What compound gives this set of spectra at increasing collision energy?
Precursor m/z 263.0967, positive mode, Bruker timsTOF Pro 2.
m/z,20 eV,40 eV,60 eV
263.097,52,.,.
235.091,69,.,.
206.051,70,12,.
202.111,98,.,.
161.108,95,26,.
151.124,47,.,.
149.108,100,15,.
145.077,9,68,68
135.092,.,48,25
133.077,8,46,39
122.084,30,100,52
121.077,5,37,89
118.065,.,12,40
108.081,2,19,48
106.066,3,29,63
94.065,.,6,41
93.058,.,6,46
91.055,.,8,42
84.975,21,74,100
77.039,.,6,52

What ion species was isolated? [M+H]+
Major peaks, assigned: 161.108 C10H13N2+, 151.124 C9H15N2+, 149.108 C9H13N2+, 145.077 C9H9N2+, 135.092 C8H11N2+, 133.077 C8H9N2+, 122.084 C7H10N2+, 121.077 C7H9N2+
Q: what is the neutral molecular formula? C12H14N4OS
Elucidated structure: CCNc1cc(C)ccc1NC(=O)c1csnn1
